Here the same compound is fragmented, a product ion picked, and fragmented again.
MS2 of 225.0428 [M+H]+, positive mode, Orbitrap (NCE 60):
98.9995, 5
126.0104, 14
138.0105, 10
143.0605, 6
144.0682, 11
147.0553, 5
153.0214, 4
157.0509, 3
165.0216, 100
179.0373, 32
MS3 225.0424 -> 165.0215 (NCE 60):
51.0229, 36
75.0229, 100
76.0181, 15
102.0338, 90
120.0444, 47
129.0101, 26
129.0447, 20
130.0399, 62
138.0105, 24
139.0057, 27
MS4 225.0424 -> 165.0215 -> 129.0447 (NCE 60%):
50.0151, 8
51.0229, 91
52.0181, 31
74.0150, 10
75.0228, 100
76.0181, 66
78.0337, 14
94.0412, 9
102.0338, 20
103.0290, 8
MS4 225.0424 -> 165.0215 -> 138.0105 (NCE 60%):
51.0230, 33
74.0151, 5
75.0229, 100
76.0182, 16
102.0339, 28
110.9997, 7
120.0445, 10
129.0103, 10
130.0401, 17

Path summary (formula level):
C10H10ClN2O2+ -(C2H4O2)-> C8H6ClN2+ -(ClH)-> C8H5N2+
C10H10ClN2O2+ -(C2H4O2)-> C8H6ClN2+ -(CHN)-> C7H5ClN+
{"formula": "C10H9ClN2O2", "smiles": "O=C(O)CCc1nc2c(Cl)cccc2[nH]1"}
